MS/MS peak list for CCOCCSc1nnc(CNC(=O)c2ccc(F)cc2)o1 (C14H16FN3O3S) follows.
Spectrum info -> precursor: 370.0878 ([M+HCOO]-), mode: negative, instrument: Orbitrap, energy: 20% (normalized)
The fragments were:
41.998;100 (CNO-)
44.998;10
105.037;13
173.038;55
324.079;11
